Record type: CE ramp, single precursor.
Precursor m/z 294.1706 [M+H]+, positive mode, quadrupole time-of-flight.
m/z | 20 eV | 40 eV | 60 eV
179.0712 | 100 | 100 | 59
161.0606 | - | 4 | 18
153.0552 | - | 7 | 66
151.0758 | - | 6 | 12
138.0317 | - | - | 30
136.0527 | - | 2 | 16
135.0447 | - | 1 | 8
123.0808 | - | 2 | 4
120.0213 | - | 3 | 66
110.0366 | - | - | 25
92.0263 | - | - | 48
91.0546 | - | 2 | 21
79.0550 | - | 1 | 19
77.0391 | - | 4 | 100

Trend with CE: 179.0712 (C10H11O3+) dominant early, 77.0391 (C6H5+) dominant late.
Fragments	179.0712 C10H11O3+; 161.0606 C10H9O2+; 153.0552 C8H9O3+; 151.0758 C9H11O2+; 136.0527 C8H8O2+; 120.0213 C7H4O2+; 110.0366 C6H6O2+; 92.0263 C6H4O+
Formula	C16H23NO4
Smiles	COc1cc(CNCC2(O)CCCC2)cc2c1OCCO2
